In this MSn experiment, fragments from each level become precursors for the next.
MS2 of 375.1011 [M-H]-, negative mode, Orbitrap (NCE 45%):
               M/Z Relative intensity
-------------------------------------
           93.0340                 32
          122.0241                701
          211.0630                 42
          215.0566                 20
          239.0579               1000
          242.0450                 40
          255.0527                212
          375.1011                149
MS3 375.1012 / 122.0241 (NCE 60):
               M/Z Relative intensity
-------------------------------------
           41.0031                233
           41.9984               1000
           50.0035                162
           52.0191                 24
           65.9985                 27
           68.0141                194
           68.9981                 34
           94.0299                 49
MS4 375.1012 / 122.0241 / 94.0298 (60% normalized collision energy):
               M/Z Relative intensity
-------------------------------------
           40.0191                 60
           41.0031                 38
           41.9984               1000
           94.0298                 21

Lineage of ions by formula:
C18H19N2O5S-, minus C12H15NO3S gives C6H4NO2-, minus CO gives C5H4NO-
1. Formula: C18H20N2O5S
2. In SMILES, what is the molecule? CCN(CC)S(=O)(=O)c1ccc(NC(=O)c2ccc3c(c2)OCO3)cc1
